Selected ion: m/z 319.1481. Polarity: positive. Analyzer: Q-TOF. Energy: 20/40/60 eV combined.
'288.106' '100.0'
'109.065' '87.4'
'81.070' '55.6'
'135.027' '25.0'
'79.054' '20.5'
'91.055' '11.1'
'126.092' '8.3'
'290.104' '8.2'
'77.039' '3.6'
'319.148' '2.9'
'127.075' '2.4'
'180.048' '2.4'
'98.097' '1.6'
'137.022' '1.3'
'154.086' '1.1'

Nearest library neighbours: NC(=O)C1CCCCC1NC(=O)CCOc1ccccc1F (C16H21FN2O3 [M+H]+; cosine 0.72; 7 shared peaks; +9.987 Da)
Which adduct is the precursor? [M+H]+
Enter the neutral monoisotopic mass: 318.1402
Formula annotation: C17H22N2O2S
Determine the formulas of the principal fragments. 288.106 C16H18NO2S+, 109.065 C7H9O+, 81.070 C6H9+
Structure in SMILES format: CNC(=O)C1CCCCC1NC(=O)C1CSc2ccccc21
